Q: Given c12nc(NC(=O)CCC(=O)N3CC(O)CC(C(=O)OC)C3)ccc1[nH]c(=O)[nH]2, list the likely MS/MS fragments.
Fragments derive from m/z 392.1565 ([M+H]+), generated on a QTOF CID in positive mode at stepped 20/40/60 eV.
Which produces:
Major | 242.1032
Moderate | 142.0871,214.1089,110.0610
Minor | 160.0978,233.0680,187.0625,82.0661,140.0717,205.0730,134.0357
CCS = 196.1
